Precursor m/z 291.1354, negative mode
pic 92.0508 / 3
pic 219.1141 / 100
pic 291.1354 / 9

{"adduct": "[M-H]-", "formula": "C15H20N2O4", "fragments": "219.1141 C12H15N2O2-, 92.0508 C6H6N-", "smiles": "Cc1cccc(C(=O)N(CCC(=O)O)C2CCOCC2)n1", "name": "3-[1-(6-methylpyridin-2-yl)-N-(oxan-4-yl)formamido]propanoic acid", "instrument": "Bruker timsTOF Pro 2", "collision_energy": "20/40/60 eV combined", "ccs": "176.4"}
